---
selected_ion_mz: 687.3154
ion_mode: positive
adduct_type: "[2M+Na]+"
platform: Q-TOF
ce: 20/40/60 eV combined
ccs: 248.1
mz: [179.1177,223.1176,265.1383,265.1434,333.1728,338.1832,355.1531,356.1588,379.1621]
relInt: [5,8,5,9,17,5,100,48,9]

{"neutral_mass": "332.1637", "formula": "C20H20N4O", "fragments": "355.1531 C20H20N4NaO+", "groups": "amide, benzene ring", "smiles": "c1ccc(C2c3ccccc3CCN2C(=O)CCn2ccnn2)cc1"}
